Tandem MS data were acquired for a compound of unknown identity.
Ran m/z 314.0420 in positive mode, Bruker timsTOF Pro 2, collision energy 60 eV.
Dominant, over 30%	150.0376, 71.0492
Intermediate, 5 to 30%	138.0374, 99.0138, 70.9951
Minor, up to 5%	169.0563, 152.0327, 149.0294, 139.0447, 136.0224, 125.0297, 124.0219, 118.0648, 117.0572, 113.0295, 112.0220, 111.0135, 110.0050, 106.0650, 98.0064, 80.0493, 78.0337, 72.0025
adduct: [M+H]+
neutral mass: 313.0340
precursor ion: C14H14ClFNO2S+
fragments: 150.0376 C8H8NS+, 99.0138 C4H5NS+, 71.0492 C4H7O+
formula: C14H13ClFNO2S
rdbe: 8
groups: benzene ring; thiazole; aryl fluoride; aryl chloride
smiles: Fc1c(Cl)cccc1OCc1csc(C2CCCO2)n1
